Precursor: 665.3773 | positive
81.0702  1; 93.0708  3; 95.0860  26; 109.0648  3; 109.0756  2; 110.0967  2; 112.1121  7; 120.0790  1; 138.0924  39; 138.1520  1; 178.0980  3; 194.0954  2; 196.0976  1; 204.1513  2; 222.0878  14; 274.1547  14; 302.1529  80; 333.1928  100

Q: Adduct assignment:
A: [2M+H]+
Q: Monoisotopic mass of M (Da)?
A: 332.1848
Q: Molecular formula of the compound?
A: C17H24N4O3
Q: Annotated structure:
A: CN1C(=O)COC(C(=O)N2CCC3(CCC3)C2)C1c1cnn(C)c1
Q: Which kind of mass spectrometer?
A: Bruker timsTOF Pro 2
Q: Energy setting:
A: 40 eV
Q: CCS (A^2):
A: 267.4
